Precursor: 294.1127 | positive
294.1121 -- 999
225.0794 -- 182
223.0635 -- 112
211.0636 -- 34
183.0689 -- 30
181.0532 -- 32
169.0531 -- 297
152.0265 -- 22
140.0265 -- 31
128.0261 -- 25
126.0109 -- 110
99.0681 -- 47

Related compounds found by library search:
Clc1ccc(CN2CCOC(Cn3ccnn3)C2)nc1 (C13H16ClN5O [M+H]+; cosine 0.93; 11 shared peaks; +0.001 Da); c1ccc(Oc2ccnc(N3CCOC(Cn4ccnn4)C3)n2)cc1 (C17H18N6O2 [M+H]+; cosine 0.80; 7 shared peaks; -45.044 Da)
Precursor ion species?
[M+H]+
Which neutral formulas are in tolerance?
C11H21ClN3O2P (-1.9 ppm), C6H15F4N7S (+2.9 ppm), C13H16ClN5O (+3.7 ppm); 33 CHNOPSFCl formulas within 10 ppm
Which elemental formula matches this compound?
C13H16ClN5O
Fragment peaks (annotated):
225.0794 C11H14ClN2O+, 223.0635 C11H12ClN2O+, 211.0636 C10H12ClN2O+, 183.0689 C9H12ClN2+, 181.0532 C9H10ClN2+, 169.0531 C8H10ClN2+, 140.0265 C7H7ClN+, 126.0109 C6H5ClN+
What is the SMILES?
Clc1cccnc1CN1CCOC(Cn2ccnn2)C1
MS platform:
Bruker timsTOF Pro 2
Collision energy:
20 eV
Collision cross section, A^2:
158.5
